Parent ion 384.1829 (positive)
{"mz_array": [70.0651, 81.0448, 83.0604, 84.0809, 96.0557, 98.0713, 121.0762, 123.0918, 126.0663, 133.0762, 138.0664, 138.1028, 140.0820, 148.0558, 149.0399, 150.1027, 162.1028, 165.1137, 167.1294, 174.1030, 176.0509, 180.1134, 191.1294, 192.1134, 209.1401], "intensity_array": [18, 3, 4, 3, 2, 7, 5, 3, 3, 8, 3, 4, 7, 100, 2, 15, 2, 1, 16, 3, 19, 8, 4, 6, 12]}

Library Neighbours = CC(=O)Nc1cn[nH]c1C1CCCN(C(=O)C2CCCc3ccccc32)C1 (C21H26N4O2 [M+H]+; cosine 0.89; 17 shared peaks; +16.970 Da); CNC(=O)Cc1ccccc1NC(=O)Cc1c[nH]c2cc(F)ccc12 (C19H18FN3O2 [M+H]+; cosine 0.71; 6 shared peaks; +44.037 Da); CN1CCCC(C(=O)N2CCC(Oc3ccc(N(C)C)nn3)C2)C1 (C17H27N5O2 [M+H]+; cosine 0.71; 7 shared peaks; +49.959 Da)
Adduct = [M+H]+
Formula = C20H22FN5O2
Precursor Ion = C20H23FN5O2+
Fragments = 176.0509 C10H7FNO+; 148.0558 C9H7FN+; 70.0651 C4H8N+
Smiles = CC(=O)Nc1cn[nH]c1C1CCCN(C(=O)Cc2c[nH]c3cc(F)ccc23)C1
Instrument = Orbitrap ID-X
Collision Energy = NCE 60
